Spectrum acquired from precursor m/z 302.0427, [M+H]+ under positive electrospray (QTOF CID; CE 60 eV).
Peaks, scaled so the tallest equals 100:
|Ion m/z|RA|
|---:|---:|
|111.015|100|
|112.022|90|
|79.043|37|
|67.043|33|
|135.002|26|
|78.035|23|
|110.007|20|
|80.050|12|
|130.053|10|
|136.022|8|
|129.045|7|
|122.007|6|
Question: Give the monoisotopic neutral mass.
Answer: 301.0344
Question: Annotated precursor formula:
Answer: C14H12N3OS2+
Question: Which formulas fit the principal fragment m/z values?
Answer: 135.002 C6H3N2S+, 112.022 C5H6NS+, 111.015 C5H5NS+, 79.043 C5H5N+, 67.043 C4H5N+
Question: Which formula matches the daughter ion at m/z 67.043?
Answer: C4H5N+
Question: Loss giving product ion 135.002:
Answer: C8H9NOS
Question: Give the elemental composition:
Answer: C14H11N3OS2
Question: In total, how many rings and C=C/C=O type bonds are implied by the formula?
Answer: 11
Question: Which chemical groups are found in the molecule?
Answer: lactam; nitrile; thioether; pyridine; thiophene
Question: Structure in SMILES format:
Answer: N#Cc1ccsc1N1CCC(Sc2ccncc2)C1=O
Question: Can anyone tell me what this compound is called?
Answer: 2-[2-oxo-3-(pyridin-4-ylsulfanyl)pyrrolidin-1-yl]thiophene-3-carbonitrile
